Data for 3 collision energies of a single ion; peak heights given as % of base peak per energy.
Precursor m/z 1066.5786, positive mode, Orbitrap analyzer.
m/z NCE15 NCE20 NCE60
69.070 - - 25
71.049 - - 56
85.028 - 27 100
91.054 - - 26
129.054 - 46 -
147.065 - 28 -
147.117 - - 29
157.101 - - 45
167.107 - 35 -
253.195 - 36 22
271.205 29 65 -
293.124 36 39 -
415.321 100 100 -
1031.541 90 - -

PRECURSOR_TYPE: [M+NH4]+. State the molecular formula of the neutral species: C51H84O22. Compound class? Steroidal glycosides. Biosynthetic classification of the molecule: Terpenoids / Steroids / Furostane steroids. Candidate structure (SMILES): CC(CCC1(O)OC2CC3C4CC=C5CC(OC6OC(CO)C(OC7OC(C)C(O)C(O)C7O)C(O)C6OC6OC(C)C(O)C(O)C6O)CCC5(C)C4CCC3(C)C2C1C)COC1OC(CO)C(O)C(O)C1O.
